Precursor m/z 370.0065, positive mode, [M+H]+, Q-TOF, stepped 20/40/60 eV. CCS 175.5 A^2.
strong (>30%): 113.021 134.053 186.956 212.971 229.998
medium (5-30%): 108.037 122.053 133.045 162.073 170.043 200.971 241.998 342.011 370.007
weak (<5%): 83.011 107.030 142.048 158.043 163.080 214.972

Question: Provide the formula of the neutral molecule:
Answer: C13H12BrF4NO2
Question: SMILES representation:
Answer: O=C(COCC(F)(F)F)NC1CC1c1ccc(Br)c(F)c1
